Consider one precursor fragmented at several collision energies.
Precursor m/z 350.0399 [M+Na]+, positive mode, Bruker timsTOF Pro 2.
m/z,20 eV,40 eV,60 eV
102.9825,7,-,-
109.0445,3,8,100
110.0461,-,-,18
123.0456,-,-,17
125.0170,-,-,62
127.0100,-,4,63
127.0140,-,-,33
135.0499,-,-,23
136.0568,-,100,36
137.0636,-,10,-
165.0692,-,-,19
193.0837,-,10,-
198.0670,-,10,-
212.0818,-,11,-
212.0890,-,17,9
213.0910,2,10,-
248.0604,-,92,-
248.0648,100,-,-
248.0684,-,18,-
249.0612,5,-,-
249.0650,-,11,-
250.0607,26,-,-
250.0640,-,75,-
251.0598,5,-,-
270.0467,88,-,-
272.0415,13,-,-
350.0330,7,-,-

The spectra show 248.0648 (C14H12ClFN+) as the strongest signal at low energy, with 109.0445 (C7H6F+) taking its place at high energy.
Fragments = 270.0467 C14H11ClFNNa+; 248.0648 C14H12ClFN+; 136.0568 C8H7FN+; 109.0445 C7H6F+
Formula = C15H15ClFNO2S
Smiles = CS(=O)(=O)Cc1cc(F)ccc1NCc1ccccc1Cl
